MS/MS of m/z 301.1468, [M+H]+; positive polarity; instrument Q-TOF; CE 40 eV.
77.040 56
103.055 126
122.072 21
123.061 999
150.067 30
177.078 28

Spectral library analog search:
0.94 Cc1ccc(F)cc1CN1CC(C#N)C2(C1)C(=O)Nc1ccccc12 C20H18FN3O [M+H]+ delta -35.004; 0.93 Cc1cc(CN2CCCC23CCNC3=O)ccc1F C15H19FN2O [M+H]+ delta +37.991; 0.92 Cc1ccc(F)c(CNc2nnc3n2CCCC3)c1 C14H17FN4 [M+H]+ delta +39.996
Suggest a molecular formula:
C16H17FN4O
Functional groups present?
secondary amine, benzene ring, furan, aryl fluoride
Inferred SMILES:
Cc1ccc(F)cc1CNCCc1nnc(-c2ccco2)[nH]1
Compound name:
[(5-fluoro-2-methylphenyl)methyl]({2-[5-(furan-2-yl)-4H-1,2,4-triazol-3-yl]ethyl})amine
